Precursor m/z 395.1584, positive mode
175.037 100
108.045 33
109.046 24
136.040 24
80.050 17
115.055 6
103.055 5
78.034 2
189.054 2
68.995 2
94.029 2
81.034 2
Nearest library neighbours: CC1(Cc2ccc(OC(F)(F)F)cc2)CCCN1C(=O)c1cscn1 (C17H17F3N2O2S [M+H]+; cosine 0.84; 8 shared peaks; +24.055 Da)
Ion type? [M+H]+
Formulas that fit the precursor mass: C20H21F3N2O3 (+1.8 ppm), C18H18F4N6 (-4.5 ppm), C28H23Cl (+5.8 ppm), C26H19FN2O (+7.6 ppm); 136 CHNOPSFCl formulas within 10 ppm
What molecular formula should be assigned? C20H21F3N2O3
MS2 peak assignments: 175.037 C8H6F3O+, 103.055 C8H7+
Degree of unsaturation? 10
Which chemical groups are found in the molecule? amide, benzene ring, pyrrolidine, trifluoromethyl
Molecular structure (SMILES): CC1(Cc2ccc(OC(F)(F)F)cc2)CCCN1C(=O)c1ncoc1C1CC1
MS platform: Bruker timsTOF Pro 2
Energy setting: 60 eV
CCS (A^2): 182.1
